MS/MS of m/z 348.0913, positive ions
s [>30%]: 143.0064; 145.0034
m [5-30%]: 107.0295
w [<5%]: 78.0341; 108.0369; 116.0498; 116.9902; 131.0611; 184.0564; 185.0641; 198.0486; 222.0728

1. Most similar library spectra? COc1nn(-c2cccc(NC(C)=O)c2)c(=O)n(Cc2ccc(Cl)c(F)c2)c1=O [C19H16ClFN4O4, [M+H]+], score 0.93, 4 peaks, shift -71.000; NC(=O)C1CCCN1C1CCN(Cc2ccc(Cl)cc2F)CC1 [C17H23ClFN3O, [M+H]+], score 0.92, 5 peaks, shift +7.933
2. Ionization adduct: [M+H]+
3. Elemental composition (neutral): C17H15ClFN3O2
4. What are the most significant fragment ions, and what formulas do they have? 143.0064 C7H5ClF+; 107.0295 C7H4F+
5. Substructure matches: amide, benzene ring, pyridine, aryl fluoride, aryl chloride
6. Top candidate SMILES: NC(=O)c1ccc(C(=O)N(Cc2c(F)cccc2Cl)C2CC2)cn1
7. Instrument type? Bruker timsTOF Pro 2
8. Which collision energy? 60 eV
9. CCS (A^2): 179.6
